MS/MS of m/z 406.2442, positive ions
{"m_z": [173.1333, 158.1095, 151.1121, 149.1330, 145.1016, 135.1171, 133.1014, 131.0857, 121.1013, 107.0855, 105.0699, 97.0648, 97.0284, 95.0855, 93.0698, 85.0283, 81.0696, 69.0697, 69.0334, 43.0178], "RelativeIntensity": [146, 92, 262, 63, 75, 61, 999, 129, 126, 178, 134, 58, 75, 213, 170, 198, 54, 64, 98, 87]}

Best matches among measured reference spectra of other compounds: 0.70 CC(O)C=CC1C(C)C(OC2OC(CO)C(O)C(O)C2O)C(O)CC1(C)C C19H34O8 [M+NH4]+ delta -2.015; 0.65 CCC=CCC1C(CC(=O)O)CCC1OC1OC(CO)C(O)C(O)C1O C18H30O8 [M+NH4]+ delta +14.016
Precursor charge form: [M+NH4]+
Formula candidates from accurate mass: C15H29ClN8O2 (+0.4 ppm), C19H32O8 (+1.7 ppm), C11H30FN8O4P (-2.0 ppm), C18H27F3N4O2 (+4.5 ppm); 34 CHNOPSFCl formulas within 5 ppm
Formula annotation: C19H32O8
Assign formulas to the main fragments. 151.1121 C10H15O+, 133.1014 C10H13+, 107.0855 C8H11+, 95.0855 C7H11+, 85.0283 C4H5O2+
What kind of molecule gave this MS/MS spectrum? Terpene glycosides
Translate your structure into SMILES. CC(=O)CCC1=C(C)C(OC2OC(CO)C(O)C(O)C2O)C(O)CC1(C)C
Instrument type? Orbitrap ID-X
Which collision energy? NCE 60%
